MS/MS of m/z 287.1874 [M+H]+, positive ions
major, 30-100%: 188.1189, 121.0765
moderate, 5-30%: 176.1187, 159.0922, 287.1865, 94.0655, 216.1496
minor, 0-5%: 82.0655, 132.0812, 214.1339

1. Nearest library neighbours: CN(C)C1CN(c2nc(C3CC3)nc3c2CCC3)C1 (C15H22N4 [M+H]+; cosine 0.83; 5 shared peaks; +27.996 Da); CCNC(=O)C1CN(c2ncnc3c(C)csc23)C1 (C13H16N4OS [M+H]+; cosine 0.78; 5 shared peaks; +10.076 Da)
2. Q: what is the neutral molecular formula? C16H22N4O
3. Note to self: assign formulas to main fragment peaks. 188.1189 C11H14N3+, 176.1187 C10H14N3+, 121.0765 C7H9N2+
4. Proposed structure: CCNC(=O)C1CN(c2nc(C3CC3)nc3c2CCC3)C1
5. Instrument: Bruker timsTOF Pro 2
6. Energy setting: 40 eV
7. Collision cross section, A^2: 174.9
